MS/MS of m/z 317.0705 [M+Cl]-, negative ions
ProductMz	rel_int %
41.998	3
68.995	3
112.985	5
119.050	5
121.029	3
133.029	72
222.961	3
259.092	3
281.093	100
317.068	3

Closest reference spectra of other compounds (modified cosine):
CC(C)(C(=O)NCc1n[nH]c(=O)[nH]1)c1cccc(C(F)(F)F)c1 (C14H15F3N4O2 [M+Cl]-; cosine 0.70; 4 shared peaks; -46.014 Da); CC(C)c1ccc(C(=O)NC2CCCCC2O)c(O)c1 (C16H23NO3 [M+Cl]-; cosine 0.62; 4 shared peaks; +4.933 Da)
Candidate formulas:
C9H14N8OS (-0.1 ppm), C9H20ClN4O2P (-0.5 ppm), C8H16ClFN6O2 (+1.3 ppm), C16H14N2O3 (+2.3 ppm), C8H15F5N2O3 (+2.9 ppm); 15 CHNOPSFCl formulas within 5 ppm
Molecular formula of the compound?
C16H14N2O3
Which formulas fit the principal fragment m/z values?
281.093 C16H13N2O3-; 133.029 C8H5O2-; 119.050 C8H7O-
Which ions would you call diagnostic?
41.998 = cyanate
Sum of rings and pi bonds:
11
Molecule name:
N-(3-carbamoylphenyl)-2,3-dihydro-1-benzofuran-3-carboxamide
Putative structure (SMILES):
NC(=O)c1cccc(NC(=O)C2COc3ccccc32)c1
Which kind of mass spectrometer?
Orbitrap ID-X
Energy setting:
stepped or merged NCE 15/20/60
